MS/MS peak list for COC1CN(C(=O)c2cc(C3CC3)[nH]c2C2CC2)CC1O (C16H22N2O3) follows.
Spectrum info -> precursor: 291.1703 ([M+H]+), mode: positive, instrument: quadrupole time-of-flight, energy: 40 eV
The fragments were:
Major (> 30 %): 100.040 [C4H6NO2+], 131.073 [C9H9N+], 146.097 [C10H12N+] | Moderate (5–30 %): 70.030 [C3H4NO+], 91.055 [C7H7+], 105.058 [C7H7N+], 117.058 [C8H7N+], 118.066 [C8H8N+], 128.063 [C10H8+], 129.070 [C10H9+], 130.066 [C9H8N+], 144.066 [C6H10NO3+], 144.081 [C10H10N+], 145.089 [C10H11N+], 148.076 [C9H10NO+], 174.092 [C11H12NO+], 176.108 [C11H14NO+] | Minor (≤ 5 %): 119.073 [C8H9N+], 148.113 [C10H14N+]
